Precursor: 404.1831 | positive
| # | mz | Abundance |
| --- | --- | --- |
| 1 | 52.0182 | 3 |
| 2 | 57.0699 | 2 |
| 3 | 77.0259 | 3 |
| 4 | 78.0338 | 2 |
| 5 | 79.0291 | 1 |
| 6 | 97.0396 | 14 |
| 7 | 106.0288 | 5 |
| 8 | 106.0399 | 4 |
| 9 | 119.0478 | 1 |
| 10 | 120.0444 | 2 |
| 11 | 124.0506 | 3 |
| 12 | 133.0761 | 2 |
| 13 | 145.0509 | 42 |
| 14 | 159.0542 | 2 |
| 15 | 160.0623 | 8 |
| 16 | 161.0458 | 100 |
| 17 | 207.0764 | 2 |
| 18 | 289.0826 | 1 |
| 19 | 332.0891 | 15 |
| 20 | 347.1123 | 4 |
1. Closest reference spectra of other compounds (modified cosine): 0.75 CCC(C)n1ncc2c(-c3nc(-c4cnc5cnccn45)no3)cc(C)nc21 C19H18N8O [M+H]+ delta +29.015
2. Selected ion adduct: [M+H]+
3. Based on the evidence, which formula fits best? C21H21N7O2
4. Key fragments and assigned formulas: 347.1123 C17H13N7O2+, 332.0891 C16H10N7O2+, 160.0623 C7H6N5+
5. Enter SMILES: CCc1cc(-c2nc(-c3cnc4cnccn34)no2)c2c(CC(C)(C)C)noc2n1
6. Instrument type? Orbitrap ID-X
7. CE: NCE 60
